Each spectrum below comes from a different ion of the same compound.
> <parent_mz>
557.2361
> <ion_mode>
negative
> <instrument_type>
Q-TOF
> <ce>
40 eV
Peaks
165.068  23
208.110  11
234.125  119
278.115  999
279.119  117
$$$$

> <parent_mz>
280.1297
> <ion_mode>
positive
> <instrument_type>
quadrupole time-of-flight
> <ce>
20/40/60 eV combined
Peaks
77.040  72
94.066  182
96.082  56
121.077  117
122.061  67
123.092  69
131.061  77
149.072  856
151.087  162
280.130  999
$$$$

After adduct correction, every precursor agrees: 279.1217 from 557.2361 as [2M-H]-, 279.1224 from 280.1297 as [M+H]+.
Q: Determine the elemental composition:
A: C13H17N3O4
Q: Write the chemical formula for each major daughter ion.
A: from the [M+H]+ precursor, 151.087 C8H11N2O+; 149.072 C8H9N2O+; 131.061 C8H7N2+; 123.092 C7H11N2+; 121.077 C7H9N2+
Q: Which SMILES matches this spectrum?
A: CC(C)c1ncncc1C(=O)N1CCOC(C(=O)O)C1
